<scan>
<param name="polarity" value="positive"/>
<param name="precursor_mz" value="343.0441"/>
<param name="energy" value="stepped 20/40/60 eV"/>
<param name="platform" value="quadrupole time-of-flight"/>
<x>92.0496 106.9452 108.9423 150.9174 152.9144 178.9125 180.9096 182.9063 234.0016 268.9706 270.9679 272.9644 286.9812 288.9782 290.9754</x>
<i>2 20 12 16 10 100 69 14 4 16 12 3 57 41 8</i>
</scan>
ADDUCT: [M+H]+
NEUTRAL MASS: 342.0360
PRECURSOR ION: C15H17Cl2N2OS+
FRAGMENTS: 286.9812 C11H9Cl2N2OS+, 268.9706 C11H7Cl2N2S+, 178.9125 C5HCl2OS+
NEUTRAL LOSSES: C4H8 (butene) to 286.9812
FORMULA: C15H16Cl2N2OS
RDBE: 8
GROUPS: amide, aniline nitrogen, benzene ring, thiophene, aryl chloride
SMILES: CC(C)(C)Nc1ccccc1NC(=O)c1cc(Cl)sc1Cl
NAME: N-[2-(tert-butylamino)phenyl]-2,5-dichlorothiophene-3-carboxamide
